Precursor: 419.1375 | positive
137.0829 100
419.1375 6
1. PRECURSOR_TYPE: [M+H]+
2. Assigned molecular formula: C19H22N4O5S
3. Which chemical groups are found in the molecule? amide; aniline nitrogen; sulfonamide; benzene ring; furan; pyrazole
4. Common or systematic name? 5-{4-[(4-ETHOXYPHENYL)SULFAMOYL]-5-METHYLFURAN-2-YL}-N,N-DIMETHYL-1H-PYRAZOLE-4-CARBOXAMIDE
5. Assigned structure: CCOc1ccc(NS(=O)(=O)c2cc(-c3[nH]ncc3C(=O)N(C)C)oc2C)cc1
6. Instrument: Orbitrap ID-X
7. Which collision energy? NCE 15
